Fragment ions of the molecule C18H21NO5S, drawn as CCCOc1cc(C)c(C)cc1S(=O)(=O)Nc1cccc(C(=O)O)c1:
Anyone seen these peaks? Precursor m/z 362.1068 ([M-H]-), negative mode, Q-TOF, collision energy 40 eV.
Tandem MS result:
183.0121:999 119.0506:617 275.0612:597 136.0532:457 362.1064:214 210.0918:168 92.0500:143 120.0587:133 91.0414:123 276.0693:115 211.0997:115 135.0332:69 195.0698:58 227.0756:56 185.0280:36 320.0583:33
CCS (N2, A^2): 189.5
